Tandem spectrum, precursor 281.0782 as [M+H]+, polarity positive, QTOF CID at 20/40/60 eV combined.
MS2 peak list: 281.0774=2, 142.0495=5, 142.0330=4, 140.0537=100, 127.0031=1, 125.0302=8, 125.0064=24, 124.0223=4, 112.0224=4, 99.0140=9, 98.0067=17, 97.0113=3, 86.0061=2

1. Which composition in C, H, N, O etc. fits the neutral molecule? C13H16N2OS2
2. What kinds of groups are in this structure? amide; thiophene; thiazole
3. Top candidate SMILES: CCC(C)(NC(=O)c1ccc(C)s1)c1nccs1
